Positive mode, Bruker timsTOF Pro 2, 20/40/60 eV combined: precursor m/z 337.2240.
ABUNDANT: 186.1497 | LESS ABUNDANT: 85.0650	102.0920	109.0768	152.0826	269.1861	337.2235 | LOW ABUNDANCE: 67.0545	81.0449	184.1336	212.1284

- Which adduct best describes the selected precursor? [M+H]+
- Proposed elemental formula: C17H28N4O3
- Output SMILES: CC(Cn1cccn1)NC(=O)N(CC1CCCO1)CC1CCCO1
